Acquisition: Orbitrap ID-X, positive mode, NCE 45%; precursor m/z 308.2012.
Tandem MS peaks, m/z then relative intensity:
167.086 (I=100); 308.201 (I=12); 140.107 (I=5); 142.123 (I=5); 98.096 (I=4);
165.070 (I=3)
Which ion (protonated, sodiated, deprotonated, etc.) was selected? [M+H]+
Top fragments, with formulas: 167.086 C13H11+; 142.123 C8H16NO+; 140.107 C8H14NO+; 98.096 C6H12N+
Deduce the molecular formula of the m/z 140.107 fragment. C8H14NO+
Top-ranked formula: C21H25NO
Rings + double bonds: 10
What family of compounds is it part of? Benzene and substituted derivatives / Diphenylmethanes
Annotated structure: CN1C2CCC1CC(OC(c1ccccc1)c1ccccc1)C2
What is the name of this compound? benztropine
